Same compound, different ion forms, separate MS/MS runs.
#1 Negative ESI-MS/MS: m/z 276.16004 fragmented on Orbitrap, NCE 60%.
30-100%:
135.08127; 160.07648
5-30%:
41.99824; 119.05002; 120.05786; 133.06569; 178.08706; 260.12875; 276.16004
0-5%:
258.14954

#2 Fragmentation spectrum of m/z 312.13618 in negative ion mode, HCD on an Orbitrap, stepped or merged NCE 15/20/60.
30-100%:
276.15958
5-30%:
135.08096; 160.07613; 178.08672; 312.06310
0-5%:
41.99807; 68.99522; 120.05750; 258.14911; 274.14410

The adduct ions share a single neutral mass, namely 277.1673 from 276.16004 as [M-H]-; 277.1668 from 312.13618 as [M+Cl]-.
formula: C16H23NO3
fragments: from the [M+Cl]- precursor, 276.15958 C16H22NO3-; 178.08672 C10H12NO2-; 160.07613 C10H10NO-; 135.08096 C9H11O-
smiles: CC(C)c1ccc(C(=O)NC2CCCCC2O)c(O)c1
